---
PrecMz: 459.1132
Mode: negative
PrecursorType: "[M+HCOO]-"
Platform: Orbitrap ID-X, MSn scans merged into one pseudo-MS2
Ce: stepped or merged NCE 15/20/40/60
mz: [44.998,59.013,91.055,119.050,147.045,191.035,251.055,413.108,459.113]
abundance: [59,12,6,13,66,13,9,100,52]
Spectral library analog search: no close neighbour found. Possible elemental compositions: C12H23N4O10P (-0.4 ppm), C24H24Cl2O2 (-0.8 ppm), C18H22O11 (-2.9 ppm), C17H29Cl2O5P (+4.9 ppm); 109 CHNOPSFCl formulas within 5 ppm. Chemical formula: C18H22O11. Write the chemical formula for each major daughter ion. 413.108 C18H21O11-, 191.035 C10H7O4-, 147.045 C9H7O2-, 119.050 C8H7O-, 44.998 CHO2-. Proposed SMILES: CC(=O)OCC1=CC2OC(=O)C3=COC(OC4OC(CO)C(O)C(O)C4O)C1C32. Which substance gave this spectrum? Asperuloside. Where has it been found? Morinda citrifolia, Paederia scandens, Paederia foetida, Galium mollugo, among others.
